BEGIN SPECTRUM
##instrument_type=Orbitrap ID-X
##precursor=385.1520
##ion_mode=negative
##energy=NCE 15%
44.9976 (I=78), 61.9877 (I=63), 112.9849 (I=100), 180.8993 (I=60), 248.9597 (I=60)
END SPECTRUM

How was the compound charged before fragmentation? [M+HCOO]-. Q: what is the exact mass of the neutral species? 340.1535. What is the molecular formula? C18H20N4O3. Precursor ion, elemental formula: C19H21N4O5-. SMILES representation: COc1cn(CC(=O)NCc2nc3ccccc3n2C)c(C)cc1=O.
